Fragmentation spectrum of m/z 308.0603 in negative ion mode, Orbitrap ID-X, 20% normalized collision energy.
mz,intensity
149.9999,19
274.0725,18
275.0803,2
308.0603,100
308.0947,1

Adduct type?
[M-H]-
Formula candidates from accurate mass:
C9H14Cl2FN7 (+1.3 ppm), C11H16FNO6S (-2.1 ppm), C7H12F5N5OS (-2.3 ppm), C15H11N5OS (-2.8 ppm), C8H13F5N3O2P (+3.3 ppm); 28 CHNOPSFCl formulas within 5 ppm
Provide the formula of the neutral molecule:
C15H11N5OS
Predicted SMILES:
Oc1cc(CSc2ncnc3nc[nH]c23)c2ccccc2n1
